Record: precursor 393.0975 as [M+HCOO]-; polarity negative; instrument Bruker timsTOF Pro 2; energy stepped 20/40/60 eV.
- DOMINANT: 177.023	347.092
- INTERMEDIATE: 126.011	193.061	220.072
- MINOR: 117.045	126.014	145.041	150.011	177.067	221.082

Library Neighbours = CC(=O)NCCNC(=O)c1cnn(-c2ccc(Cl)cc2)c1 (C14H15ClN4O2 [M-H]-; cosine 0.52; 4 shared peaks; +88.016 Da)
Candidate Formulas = C16H17ClN4O3 (+1.1 ppm), C9H23Cl2N6O2P (-1.2 ppm), C11H13N10O2P (+9.3 ppm); 105 CHNOPSFCl formulas within 10 ppm
Formula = C16H17ClN4O3
Precursor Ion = C17H18ClN4O5-
Smiles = COC1CC(C(N)=O)N(C(=O)c2cnn(-c3ccc(Cl)cc3)c2)C1
